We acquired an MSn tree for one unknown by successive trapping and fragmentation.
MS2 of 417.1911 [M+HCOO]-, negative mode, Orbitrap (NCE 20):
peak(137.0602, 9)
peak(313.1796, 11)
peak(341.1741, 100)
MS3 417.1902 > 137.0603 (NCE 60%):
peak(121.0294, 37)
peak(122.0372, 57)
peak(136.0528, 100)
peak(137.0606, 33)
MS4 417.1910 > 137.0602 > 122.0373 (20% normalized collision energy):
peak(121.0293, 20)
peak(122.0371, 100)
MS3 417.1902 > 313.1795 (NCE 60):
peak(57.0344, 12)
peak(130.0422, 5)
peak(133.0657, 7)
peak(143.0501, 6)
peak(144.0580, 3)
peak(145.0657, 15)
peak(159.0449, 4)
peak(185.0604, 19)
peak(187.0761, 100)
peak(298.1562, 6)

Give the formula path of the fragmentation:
C23H29O7- -(C15H20O5)-> C8H9O2- -(CH3)-> C7H6O2-
C23H29O7- -(C3H4O4)-> C20H25O3-
Anyone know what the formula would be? C22H28O5. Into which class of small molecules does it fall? Steroids and steroid derivatives / Hydroxysteroids. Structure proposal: CC1CC2C3CCC4=CC(=O)C=CC4(C)C3C(=O)CC2(C)C1(O)C(=O)CO. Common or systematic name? meprednisone.
